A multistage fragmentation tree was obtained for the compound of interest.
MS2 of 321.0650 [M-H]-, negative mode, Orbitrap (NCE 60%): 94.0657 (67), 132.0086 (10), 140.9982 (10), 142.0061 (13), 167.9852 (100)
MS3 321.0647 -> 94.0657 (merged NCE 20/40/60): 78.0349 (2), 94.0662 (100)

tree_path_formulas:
C15H14ClN2O4- -(C9H6ClNO4)-> C6H8N-
- What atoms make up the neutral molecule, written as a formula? C15H15ClN2O4
- Proposed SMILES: Cc1cc(C(=O)Nc2ccc(OCC(=O)O)c(Cl)c2)c(C)[nH]1
